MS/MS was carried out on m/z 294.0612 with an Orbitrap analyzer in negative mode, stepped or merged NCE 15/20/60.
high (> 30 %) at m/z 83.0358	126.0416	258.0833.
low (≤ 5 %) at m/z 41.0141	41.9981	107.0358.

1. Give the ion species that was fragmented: [M+Cl]-
2. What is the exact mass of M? 259.0917
3. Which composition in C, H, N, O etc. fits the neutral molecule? C8H13N5O5
4. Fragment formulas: 258.0833 C8H12N5O5-; 126.0416 C3H4N5O-; 83.0358 C2H3N4-
5. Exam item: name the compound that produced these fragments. 6-Amino-5-azacytidine
6. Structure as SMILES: C1(n2c(N)nc(N)nc2=O)OC(CO)C(O)C1O
